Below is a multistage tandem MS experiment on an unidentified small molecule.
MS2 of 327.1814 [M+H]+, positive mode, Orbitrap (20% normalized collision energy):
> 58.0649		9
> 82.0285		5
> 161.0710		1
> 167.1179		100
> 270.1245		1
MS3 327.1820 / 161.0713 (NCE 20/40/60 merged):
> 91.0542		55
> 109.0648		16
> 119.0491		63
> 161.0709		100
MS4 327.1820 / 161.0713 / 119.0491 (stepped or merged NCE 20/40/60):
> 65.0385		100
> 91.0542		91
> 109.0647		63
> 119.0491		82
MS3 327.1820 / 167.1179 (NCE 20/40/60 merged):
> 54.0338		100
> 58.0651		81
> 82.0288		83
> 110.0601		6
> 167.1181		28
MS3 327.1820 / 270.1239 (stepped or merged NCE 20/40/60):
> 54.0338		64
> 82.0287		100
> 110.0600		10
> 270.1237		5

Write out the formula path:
C18H23N4O2+, minus C9H14N2O gives C9H9N2O+, minus CH2N2 gives C8H7O+
C18H23N4O2+, minus C9H8N2O gives C9H15N2O+
C18H23N4O2+, minus C3H7N gives C15H16N3O2+
Identify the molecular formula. C18H22N4O2
Identify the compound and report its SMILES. CCc1nocc1CN(C)C(C)c1nnc(-c2cccc(C)c2)o1
